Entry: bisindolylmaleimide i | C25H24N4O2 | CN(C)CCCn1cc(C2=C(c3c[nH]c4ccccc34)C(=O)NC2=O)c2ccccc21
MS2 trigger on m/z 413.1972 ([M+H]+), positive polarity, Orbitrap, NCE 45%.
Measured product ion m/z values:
58.0652; 1000
130.0652; 601
86.0964; 498
182.0602; 323
225.0661; 247
342.1237; 240
106.0651; 192
249.0661; 116
213.0661; 96
297.1024; 90
314.1290; 87
269.1076; 68
299.1183; 66
340.1079; 60
271.1236; 57
325.0966; 47
297.1393; 45
154.0652; 39
118.0651; 30
84.0808; 29
